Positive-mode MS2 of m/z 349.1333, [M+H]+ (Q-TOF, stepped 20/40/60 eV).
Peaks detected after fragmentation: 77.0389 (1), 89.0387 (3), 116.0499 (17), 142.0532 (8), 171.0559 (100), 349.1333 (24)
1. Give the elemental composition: C16H20N4O3S
2. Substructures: amide; sulfonamide; benzene ring; piperazine; pyrazole
3. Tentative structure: CCS(=O)(=O)N1CCN(C(=O)c2ccn(-c3ccccc3)n2)CC1
4. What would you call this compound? 1-(ethanesulfonyl)-4-(1-phenyl-1H-pyrazole-3-carbonyl)piperazine
